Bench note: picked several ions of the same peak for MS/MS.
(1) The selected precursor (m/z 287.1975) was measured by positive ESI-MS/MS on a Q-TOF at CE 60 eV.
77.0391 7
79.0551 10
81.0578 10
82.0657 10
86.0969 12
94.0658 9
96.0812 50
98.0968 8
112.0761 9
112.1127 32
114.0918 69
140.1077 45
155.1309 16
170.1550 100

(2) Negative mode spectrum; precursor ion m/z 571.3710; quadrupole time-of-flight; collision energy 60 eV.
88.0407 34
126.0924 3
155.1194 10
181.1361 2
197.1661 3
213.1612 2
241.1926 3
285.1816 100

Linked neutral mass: 286.1902 from 287.1975 as [M+H]+; 286.1891 from 571.3710 as [2M-H]-
formula: C14H26N2O4
fragments: from the [2M-H]- precursor, 285.1816 C14H25N2O4-, 241.1926 C13H25N2O2-, 197.1661 C11H21N2O-, 155.1194 C8H15N2O-, 88.0407 C3H6NO2-
smiles: C1(C)CN(C(C(=O)NC(C)C(=O)O)C(C)C)CC(C)O1
